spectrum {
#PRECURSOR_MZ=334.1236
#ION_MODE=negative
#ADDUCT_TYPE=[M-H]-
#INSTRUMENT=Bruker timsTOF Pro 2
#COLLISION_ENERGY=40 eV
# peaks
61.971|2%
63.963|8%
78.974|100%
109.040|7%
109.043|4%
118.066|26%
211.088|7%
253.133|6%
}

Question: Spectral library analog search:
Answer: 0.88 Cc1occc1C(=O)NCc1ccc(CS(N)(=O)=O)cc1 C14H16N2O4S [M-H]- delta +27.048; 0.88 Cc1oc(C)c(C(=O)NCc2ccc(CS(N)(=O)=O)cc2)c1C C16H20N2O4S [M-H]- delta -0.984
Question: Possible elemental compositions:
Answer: C16H21N3O3S (+1.5 ppm), C12H20F2N5O2P (-4.2 ppm), C13H19F2N3O5 (+4.8 ppm), C18H19F2NO3 (-7.2 ppm); 58 CHNOPSFCl formulas within 10 ppm
Question: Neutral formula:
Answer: C16H21N3O3S
Question: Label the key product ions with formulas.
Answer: 253.133 C16H17N2O-, 211.088 C13H11N2O-, 118.066 C8H8N-, 109.040 C5H5N2O-, 78.974 HNO2S-, 63.963 O2S-
Question: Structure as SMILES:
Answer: c1cc(CNC(=O)c2cccn2C(C)C)ccc1CS(N)(=O)=O
